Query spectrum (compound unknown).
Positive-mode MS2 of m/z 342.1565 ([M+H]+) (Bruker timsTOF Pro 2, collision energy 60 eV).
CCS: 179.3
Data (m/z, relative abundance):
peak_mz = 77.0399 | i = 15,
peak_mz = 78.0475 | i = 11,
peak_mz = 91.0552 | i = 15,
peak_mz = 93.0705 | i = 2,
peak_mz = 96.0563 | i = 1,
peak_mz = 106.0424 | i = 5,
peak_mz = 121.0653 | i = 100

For [M+H]+ the neutral molecule weighs 342.1565 - 1.0073 = 341.1492.
Even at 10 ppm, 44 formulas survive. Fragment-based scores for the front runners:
C17H19N5O3 +1.3 ppm, 100%
C15H21F2N5S +1.9 ppm, 100%
C16H23NO7 +5.2 ppm, 100%
Equal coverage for C17H19N5O3 and C16H23NO7 in the MS/MS; the formula we report is C17H19N5O3 (+1.3 ppm, RDBE 11).
Working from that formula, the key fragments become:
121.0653 C8H9O+, loss of C9H11N5O2; methoxybenzyl
91.0552 C7H7+, loss of C10H13N5O3; benzyl/tropylium
78.0475 C6H6+, loss of C11H14N5O3
77.0399 C6H5+, loss of C11H15N5O3; phenyl
Bond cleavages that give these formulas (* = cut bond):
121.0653 *Cc1ccc(OC)cc1
91.0552 *Cc1ccc(*)cc1
78.0475 *c1ccc(*)cc1
77.0399 *c1ccc(*)cc1
Final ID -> C=CCn1c(NCc2ccc(OC)cc2)nc2c1c(=O)[nH]c(=O)n2C | C17H19N5O3
